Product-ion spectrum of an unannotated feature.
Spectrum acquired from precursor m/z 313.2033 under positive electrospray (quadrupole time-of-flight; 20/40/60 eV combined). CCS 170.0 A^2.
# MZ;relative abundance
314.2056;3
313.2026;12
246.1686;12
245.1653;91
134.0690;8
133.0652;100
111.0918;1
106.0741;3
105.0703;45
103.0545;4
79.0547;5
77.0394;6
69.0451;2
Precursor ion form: [M+H]+
Empirical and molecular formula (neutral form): C18H24N4O
Top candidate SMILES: CCN1CCN(C(=O)c2c(C)cccc2C)CC1c1ncc[nH]1
Any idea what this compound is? 4-(2,6-dimethylbenzoyl)-1-ethyl-2-(1H-imidazol-2-yl)piperazine
